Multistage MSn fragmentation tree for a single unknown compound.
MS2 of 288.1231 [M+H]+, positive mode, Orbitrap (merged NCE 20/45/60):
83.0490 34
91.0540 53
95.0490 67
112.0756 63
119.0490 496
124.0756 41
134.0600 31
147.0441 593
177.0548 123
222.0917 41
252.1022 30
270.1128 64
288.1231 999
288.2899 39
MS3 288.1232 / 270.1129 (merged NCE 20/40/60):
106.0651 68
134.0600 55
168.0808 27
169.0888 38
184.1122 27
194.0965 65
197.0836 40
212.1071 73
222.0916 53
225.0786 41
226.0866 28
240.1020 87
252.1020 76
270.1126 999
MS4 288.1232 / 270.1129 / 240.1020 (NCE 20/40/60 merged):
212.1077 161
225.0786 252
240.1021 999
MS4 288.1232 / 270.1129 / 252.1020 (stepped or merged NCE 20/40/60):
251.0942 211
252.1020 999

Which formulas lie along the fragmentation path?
C16H18NO4+, minus H2O gives C16H16NO3+, minus CH2O gives C15H14NO2+
C16H18NO4+, minus H2O gives C16H16NO3+, minus H2O gives C16H14NO2+
{"formula": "C16H17NO4", "smiles": "OC1C=C2CCN3Cc4cc5c(cc4C(C1O)C23)OCO5", "name": "lycorine"}
